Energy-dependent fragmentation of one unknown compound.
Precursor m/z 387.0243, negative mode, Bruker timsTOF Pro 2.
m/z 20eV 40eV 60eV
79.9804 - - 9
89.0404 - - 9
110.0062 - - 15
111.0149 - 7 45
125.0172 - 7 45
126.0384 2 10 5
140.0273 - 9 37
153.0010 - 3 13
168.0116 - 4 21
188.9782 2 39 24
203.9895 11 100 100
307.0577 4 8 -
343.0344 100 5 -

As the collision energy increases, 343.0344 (C14H16ClN2O2S2-) gives way to 203.9895 (C7H7ClNO2S-) as the dominant ion.
Q: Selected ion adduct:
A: [M-H]-
Q: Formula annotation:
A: C15H17ClN2O4S2
Q: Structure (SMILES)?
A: c1(C)nc(C)sc1CCNS(=O)(=O)c1cc(C)c(Cl)c(C(=O)O)c1
Q: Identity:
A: 2-chloro-5-{[2-(2,4-dimethyl-1,3-thiazol-5-yl)ethyl]sulfamoyl}-3-methylbenzoic acid
